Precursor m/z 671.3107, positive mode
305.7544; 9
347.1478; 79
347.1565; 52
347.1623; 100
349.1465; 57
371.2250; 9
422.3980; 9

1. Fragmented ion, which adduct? [2M+Na]+
2. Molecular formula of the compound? C17H25ClN2O2
3. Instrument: Bruker timsTOF Pro 2
4. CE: 20/40/60 eV combined
5. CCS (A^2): 258.1
